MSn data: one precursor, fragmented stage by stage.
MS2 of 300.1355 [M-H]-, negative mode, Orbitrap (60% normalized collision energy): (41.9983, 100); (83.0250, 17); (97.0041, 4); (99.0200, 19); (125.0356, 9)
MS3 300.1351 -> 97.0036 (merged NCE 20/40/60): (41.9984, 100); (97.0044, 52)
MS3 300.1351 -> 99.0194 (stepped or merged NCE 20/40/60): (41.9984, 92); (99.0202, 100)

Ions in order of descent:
C16H18N3O3- -(C13H17NO)-> C3HN2O2-
C16H18N3O3- -(C13H15NO)-> C3H3N2O2-
1. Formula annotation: C16H19N3O3
2. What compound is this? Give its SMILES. C1(=O)CNC(=O)N1C1CN(C(=O)c2ccc(CCC)cc2)C1
